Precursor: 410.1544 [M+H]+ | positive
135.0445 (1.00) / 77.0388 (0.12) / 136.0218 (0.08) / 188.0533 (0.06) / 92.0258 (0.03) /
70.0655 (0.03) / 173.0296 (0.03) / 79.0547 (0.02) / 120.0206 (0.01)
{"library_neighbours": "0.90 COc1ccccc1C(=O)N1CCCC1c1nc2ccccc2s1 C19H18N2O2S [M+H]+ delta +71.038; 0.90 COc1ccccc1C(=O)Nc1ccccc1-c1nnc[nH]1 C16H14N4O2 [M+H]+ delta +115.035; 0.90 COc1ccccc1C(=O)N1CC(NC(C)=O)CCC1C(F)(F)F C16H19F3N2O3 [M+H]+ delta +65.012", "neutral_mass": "409.1460", "candidate_formulas": "C13H25FN7O3PS (+2.4 ppm), C22H23N3O3S (+2.7 ppm), C12H27ClF2N5O4P (+3.4 ppm); 149 CHNOPSFCl formulas within 10 ppm", "formula": "C22H23N3O3S", "diagnostic_ions": "135.0445 = methylenedioxybenzyl or methoxybenzoyl, 77.0388 = phenyl, 70.0655 = pyrrolinium (proline/pyrrolidine immonium)", "smiles": "COc1ccccc1C(=O)NCCC(=O)N1CCCC1c1nc2ccccc2s1", "instrument": "Bruker timsTOF Pro 2", "collision_energy": "60 eV", "ccs": "193.5"}
